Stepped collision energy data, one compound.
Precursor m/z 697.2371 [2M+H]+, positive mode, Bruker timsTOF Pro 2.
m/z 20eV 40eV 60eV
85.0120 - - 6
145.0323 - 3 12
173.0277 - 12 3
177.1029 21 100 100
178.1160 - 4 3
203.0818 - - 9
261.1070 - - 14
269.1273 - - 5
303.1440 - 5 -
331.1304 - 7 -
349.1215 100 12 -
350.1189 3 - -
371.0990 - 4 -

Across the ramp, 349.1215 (C17H21N2O4S+) is the base peak at the low end and 177.1029 (C10H13N2O+) at the high end.
{"formula": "C17H20N2O4S", "smiles": "O=C(CC1(C(=O)O)CCSC1)Nc1cccc(N2CCCC2=O)c1"}
